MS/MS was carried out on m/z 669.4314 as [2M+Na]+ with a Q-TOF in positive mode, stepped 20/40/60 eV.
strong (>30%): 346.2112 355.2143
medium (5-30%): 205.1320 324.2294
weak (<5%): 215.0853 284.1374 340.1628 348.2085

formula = C17H29N3O3
fragments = 346.2112 C17H29N3NaO3+, 205.1320 C10H18N2NaO+
smiles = O=C(NC1CCC(O)CC1)N1CCC(N2CCCCC2=O)CC1
